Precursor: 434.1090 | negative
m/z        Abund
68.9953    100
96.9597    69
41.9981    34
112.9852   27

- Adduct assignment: [M+Cl]-
- Deduce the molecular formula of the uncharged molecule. C21H19F2N3O3
- What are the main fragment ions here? 41.9981 CNO-
- Enter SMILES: c1cncc(Oc2ccc(CNC(=O)NCC(O)c3ccc(F)cc3)cc2F)c1
- Instrument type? Orbitrap ID-X
- Collision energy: NCE 60%
